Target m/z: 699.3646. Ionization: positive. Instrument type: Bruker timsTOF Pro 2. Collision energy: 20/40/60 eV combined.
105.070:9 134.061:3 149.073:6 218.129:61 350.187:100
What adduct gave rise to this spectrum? [2M+H]+. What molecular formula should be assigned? C21H23N3O2. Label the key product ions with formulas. 350.187 C21H24N3O2+, 218.129 C12H16N3O+, 105.070 C8H9+. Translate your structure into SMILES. Cc1ccc(CC(=O)Nc2c(C)cccc2-c2nc(C(C)C)no2)cc1.
